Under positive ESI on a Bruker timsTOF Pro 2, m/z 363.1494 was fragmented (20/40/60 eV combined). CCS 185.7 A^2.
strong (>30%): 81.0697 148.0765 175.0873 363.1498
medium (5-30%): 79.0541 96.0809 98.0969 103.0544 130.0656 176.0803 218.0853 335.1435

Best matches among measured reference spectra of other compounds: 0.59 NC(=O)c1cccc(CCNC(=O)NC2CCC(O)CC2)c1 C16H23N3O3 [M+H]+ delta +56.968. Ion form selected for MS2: [M+H]+. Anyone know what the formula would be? C17H22N4O3S. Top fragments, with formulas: 218.0853 C9H16NO3S+; 176.0803 C9H10N3O+; 98.0969 C6H12N+; 96.0809 C6H10N+; 81.0697 C6H9+; 79.0541 C6H7+. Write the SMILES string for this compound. CS(=O)(=O)C1CCCCC1NC(=O)Cn1cc(-c2ccccc2)nn1.
